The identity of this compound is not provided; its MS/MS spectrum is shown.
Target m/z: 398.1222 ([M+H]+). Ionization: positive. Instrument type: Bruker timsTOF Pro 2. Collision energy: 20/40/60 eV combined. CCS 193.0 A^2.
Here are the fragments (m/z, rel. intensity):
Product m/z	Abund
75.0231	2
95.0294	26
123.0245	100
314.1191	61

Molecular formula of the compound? C22H20FNO3S. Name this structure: 2-(4-fluorobenzoyl)-6,7-dimethoxy-1-(thiophen-2-yl)-1,2,3,4-tetrahydroisoquinoline. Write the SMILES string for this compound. COc1cc2c(cc1OC)C(c1cccs1)N(C(=O)c1ccc(F)cc1)CC2.
